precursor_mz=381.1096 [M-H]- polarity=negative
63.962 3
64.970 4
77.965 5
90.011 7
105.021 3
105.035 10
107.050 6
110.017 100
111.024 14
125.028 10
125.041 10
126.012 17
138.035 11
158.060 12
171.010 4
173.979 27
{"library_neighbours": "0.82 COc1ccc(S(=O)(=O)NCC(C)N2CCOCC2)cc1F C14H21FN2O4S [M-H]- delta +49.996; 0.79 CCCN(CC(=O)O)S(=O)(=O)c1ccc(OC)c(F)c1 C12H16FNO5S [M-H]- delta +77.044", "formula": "C18H20F2N2O3S", "fragments": "173.979 C6H3FO3S-; 125.041 C7H6FO-; 110.017 C6H3FO-", "smiles": "COc1ccc(S(=O)(=O)NCC2CCN(c3ccc(F)cc3)C2)c(F)c1", "instrument": "Bruker timsTOF Pro 2", "collision_energy": "60 eV", "ccs": "190.9"}
